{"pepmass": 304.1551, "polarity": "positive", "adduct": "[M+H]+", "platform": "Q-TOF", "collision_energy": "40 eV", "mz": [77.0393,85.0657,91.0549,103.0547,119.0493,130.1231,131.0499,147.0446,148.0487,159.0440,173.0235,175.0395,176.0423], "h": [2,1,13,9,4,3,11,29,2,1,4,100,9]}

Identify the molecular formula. C17H21NO4. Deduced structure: CCN(Cc1c(C(=O)O)oc2ccccc12)C1CCCOC1.
